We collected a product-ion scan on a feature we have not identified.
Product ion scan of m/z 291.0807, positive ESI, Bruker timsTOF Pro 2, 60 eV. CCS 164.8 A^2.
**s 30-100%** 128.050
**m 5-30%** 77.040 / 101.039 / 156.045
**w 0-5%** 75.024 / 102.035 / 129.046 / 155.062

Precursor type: [M+H]+
What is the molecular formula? C14H14N2O3S
Proposed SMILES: O=C(NC1CCS(=O)(=O)C1)c1cccc2cccnc12
